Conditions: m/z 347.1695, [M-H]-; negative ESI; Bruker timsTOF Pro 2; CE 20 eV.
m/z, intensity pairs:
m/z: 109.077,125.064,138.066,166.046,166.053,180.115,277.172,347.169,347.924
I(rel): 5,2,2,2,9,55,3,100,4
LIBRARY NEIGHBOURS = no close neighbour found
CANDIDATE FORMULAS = C13H28N6OS2 (+0.5 ppm), C15H23F3N4O2 (-1.5 ppm), C8H20F4N10O (+2.9 ppm), C16H27F2N2O2P (-3.0 ppm), C12H25ClN8O2 (-6.1 ppm); 45 CHNOPSFCl formulas within 10 ppm
FORMULA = C15H23F3N4O2
SMILES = Cc1noc(CC2CCCN(C(=O)NC(C(C)C)C(F)(F)F)C2)n1
